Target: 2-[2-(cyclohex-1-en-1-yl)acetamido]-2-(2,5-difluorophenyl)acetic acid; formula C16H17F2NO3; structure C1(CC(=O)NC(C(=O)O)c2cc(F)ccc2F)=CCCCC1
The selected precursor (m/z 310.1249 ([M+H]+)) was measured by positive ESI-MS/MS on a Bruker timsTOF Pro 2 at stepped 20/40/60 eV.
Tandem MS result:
over 30% at m/z 95.0859	142.0466	188.0520.
5 to 30% at m/z 67.0548	81.0703	93.0703	95.0297	115.0356	143.0333	171.0255.
up to 5% at m/z 79.0548	123.0807.
CCS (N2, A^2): 171.3
